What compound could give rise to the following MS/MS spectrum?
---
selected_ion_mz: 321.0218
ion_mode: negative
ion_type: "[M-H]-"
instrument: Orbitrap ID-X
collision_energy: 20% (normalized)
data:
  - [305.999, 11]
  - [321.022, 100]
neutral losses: CH3 (a methyl radical) to 305.999
formula: C13H11ClN4O2S
smiles: COc1ccc(Cl)c2sc(NC(=O)c3ccnn3C)nc12
